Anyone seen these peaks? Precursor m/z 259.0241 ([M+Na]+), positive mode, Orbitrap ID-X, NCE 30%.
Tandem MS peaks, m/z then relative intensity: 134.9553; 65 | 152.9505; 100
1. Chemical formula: C11H9ClN2O2
